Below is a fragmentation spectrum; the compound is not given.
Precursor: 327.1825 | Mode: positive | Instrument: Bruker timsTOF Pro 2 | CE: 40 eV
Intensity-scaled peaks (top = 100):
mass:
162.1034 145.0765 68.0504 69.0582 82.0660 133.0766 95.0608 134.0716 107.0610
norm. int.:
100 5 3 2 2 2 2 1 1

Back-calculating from [M+H]+, 327.1825 - 1.0073 yields a neutral mass of 326.1752 Da.
Got 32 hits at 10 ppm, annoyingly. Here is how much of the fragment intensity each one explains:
C15H23FN4O3 -0.6 ppm, 100%
C11H22N10S +0.8 ppm, 100%
C18H22N4O2 +2.9 ppm, 100%
C13H23ClN8 +5.5 ppm, 100%
C13H20F2N8 -8.2 ppm, 100%
Fragment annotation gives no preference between C18H22N4O2 and C11H22N10S; C18H22N4O2 is the formula (+2.9 ppm, RDBE 10).
Product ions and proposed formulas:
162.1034 C9H12N3+, loss of C9H11NO2
145.0765 C9H9N2+, loss of C9H14N2O2
Hence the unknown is COc1ccc(C)cc1NC(=O)C1CCCN1Cc1ncccn1, corresponding to C18H22N4O2.
